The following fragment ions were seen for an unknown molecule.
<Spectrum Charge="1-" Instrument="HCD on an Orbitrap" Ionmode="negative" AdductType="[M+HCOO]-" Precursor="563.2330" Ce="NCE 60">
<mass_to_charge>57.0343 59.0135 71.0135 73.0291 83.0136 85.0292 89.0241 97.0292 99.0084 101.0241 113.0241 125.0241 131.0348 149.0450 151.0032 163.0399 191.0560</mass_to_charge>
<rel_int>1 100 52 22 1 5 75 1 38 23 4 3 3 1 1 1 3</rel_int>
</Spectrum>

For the [M+HCOO]- case the neutral comes to 563.2330 - 44.9982 = 518.2348 Da.
My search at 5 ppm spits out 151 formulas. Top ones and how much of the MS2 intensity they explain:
C25H39FO8S -0.3 ppm, 100%
C21H30N10O6 -0.4 ppm, 100%
C21H38N6O5S2 +0.6 ppm, 100%
C23H33F3N4O6 -0.8 ppm, 100%
C24H38O12 -3.0 ppm, 100%
Rather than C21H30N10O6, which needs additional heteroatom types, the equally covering C24H38O12 is selected (-3.0 ppm, RDBE 6).
My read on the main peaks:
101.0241 C4H5O3-, loss of C21H34O11
99.0084 C4H3O3-, loss of C21H36O11
89.0241 C3H5O3-, loss of C22H34O11
85.0292 C4H5O2-, loss of C21H34O12
73.0291 C3H5O2-, loss of C22H34O12
71.0135 C3H3O2-, loss of C22H36O12
59.0135 C2H3O2-, loss of C23H36O12; acetate or sugar cross-ring ion
Structure: CC(=O)C=C=C1C(C)(C)CC(O)CC1(C)OC1OC(COC2OCC(O)(CO)C2O)C(O)C(O)C1O (C24H38O12).
